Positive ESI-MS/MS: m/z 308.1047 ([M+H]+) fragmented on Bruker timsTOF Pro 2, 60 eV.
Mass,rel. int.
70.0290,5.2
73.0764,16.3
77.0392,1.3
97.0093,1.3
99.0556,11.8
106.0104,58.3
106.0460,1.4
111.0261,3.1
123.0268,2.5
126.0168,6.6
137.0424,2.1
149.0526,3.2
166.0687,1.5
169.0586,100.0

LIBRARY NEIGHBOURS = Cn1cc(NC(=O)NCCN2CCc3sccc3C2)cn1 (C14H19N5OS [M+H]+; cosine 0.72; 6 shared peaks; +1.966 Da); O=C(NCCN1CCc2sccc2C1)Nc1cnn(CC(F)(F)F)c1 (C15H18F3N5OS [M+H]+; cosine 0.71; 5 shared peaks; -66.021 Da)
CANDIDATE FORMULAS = C16H18ClNO3 (-0.3 ppm), C12H16F3N3OS (+2.6 ppm), C9H15ClFN7O2 (+4.7 ppm), C9H12F3N7O2 (-9.9 ppm); 48 CHNOPSFCl formulas within 10 ppm
FORMULA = C12H16F3N3OS
SMILES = O=C(NCCN1CCc2sccc2C1)NCC(F)(F)F
